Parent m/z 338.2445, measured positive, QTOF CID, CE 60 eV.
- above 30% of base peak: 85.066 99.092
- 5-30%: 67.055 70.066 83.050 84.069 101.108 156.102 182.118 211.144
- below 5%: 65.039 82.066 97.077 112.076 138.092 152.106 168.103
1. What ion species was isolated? [M+H]+
2. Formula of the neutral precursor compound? C18H31N3O3
3. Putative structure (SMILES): C1COCCC1C(=O)N1CCN(CC(=O)N2CCCCC2C)CC1
4. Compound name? 1-(2-methylpiperidin-1-yl)-2-[4-(oxane-4-carbonyl)piperazin-1-yl]ethan-1-one
